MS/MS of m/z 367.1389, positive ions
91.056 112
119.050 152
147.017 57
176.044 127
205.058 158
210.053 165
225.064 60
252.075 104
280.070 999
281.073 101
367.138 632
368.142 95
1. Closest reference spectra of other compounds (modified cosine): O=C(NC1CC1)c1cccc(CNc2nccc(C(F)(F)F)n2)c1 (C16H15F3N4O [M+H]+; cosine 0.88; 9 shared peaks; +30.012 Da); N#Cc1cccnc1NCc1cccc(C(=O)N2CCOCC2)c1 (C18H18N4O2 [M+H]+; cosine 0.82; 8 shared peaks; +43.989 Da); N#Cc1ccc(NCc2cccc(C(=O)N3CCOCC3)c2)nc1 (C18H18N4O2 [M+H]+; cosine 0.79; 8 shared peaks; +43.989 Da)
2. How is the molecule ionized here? [M+H]+
3. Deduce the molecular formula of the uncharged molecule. C17H17F3N4O2
4. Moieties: amide; benzene ring; morpholine; pyrimidine; trifluoromethyl
5. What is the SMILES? O=C(c1cccc(CNc2nccc(C(F)(F)F)n2)c1)N1CCOCC1
6. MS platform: Bruker timsTOF Pro 2
7. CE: stepped 20/40/60 eV
8. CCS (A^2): 178.2
